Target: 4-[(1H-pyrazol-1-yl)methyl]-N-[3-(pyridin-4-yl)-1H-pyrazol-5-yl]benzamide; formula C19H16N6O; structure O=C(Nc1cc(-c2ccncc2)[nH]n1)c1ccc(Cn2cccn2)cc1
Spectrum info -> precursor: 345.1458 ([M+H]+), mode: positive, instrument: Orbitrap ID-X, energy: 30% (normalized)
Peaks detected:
{118.0409, 14},{249.1132, 35} = C15H13N4+,{277.1084, 100} = C16H13N4O+,{327.1348, 5} = C19H15N6+,{345.1456, 16} = C19H17N6O+
